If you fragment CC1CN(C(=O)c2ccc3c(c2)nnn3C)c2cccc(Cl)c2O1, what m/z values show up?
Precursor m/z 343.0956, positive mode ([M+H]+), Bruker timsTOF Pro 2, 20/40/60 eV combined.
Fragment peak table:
104.050; 8 C7H6N+ / 132.046; 13 C8H6NO+ / 133.064; 54 C9H9O+ / 160.052; 14 / 273.054; 3 C13H10ClN4O+ / 301.050; 7 C14H10ClN4O2+ / 343.097; 100 C17H16ClN4O2+
Ion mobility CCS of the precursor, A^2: 182.6
